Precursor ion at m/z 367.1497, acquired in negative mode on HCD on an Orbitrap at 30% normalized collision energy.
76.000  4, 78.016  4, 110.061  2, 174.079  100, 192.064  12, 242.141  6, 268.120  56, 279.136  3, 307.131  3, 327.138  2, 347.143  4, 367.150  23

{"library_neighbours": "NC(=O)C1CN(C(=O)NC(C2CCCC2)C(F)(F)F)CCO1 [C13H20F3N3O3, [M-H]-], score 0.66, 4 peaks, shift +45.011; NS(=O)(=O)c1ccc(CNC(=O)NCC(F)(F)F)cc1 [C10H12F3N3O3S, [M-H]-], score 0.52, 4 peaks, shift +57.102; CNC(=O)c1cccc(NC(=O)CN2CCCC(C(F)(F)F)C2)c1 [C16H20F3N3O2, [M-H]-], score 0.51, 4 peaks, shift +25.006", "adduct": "[M-H]-", "formula": "C16H19F3N6O", "precursor_ion": "C16H18F3N6O-", "fragments": "268.120 C14H14N5O-, 242.141 C13H16N5-, 192.064 C8H9F3NO-, 174.079 C8H8N5-, 78.016 C2H2F2N-", "groups": "amide, piperidine, pyrazole, trifluoromethyl", "smiles": "c1(-c2ccnn2C)ccc(N2CCC(C(=O)NCC(F)(F)F)CC2)nn1"}
